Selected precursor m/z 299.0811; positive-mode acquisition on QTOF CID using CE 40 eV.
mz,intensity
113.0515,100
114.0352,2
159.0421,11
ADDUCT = [M+H]+
FORMULA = C14H10F4N2O
RDBE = 9
SMILES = O=C(Cc1cccc(C(F)(F)F)c1)Nc1ccncc1F
NAME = N-(3-fluoropyridin-4-yl)-2-[3-(trifluoromethyl)phenyl]acetamide
